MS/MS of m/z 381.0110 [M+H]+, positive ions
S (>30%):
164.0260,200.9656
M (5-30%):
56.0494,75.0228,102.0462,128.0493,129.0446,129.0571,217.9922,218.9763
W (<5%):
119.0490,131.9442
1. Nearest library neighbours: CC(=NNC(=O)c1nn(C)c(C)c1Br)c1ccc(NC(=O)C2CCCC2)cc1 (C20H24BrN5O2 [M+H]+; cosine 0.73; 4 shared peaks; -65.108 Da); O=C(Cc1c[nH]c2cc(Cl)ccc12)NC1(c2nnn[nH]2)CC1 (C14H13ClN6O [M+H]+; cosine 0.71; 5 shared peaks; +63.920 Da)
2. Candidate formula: C15H14BrClN4O
3. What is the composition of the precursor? C15H15BrClN4O+
4. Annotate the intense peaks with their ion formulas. 200.9656 C6H6BrN2O+, 164.0260 C9H7ClN+, 128.0493 C9H6N+
5. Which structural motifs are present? amide; benzene ring; indole; pyrazole; aryl chloride; aryl bromide
6. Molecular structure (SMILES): Cc1c(Br)c(C(=O)NCc2cc3cc(Cl)ccc3[nH]2)nn1C
7. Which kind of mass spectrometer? Orbitrap ID-X, MSn scans merged into one pseudo-MS2
8. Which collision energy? NCE 20/30/40/60 merged
